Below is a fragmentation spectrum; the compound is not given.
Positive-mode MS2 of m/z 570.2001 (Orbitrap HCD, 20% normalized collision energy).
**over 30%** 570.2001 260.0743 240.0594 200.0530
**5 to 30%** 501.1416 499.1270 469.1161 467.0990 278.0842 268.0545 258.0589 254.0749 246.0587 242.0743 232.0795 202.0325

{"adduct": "[M+H]+", "formula": "C31H31N5O2S2", "smiles": "COCCCc1sc(-c2ccccc2)nc1C(=O)Nc1ccccc1-c1nc2cc(CN3CCCC3)cnc2s1"}
